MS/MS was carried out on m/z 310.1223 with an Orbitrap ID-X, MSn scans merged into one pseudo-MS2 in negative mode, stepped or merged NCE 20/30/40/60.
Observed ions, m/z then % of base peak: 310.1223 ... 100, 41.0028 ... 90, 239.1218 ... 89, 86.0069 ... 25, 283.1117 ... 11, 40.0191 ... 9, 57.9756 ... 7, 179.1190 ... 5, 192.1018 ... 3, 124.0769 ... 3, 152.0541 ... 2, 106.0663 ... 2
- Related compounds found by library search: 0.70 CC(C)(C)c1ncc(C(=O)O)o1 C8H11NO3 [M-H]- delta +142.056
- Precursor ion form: [M-H]-
- Best-fit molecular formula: C14H21N3O3S
- Contained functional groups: amide; tertiary amine; thioether; morpholine
- Structure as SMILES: C1(CNC(=O)c2ccno2)(N2CCOCC2)CCSCC1
